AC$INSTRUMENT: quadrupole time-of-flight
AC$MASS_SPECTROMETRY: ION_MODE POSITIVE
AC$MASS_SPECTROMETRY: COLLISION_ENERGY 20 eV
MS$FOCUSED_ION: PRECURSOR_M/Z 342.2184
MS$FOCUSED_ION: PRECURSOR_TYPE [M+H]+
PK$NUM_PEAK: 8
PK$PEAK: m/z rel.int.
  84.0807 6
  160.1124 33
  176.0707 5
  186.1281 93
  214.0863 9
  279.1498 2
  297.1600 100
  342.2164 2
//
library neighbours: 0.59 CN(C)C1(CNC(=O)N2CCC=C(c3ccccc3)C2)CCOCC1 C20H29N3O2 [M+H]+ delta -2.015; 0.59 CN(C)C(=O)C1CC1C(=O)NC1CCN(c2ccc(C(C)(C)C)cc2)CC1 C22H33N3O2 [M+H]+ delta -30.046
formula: C20H27N3O2
fragments: 297.1600 C18H21N2O2+, 186.1281 C13H16N+, 176.0707 C10H10NO2+, 160.1124 C11H14N+, 84.0807 C5H10N+
neutral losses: C2H7N (dimethylamine or ethylamine) to 297.1600
smiles: Cc1ccc(NC2CCN(C(=O)c3ccoc3)CC2)c(CN(C)C)c1
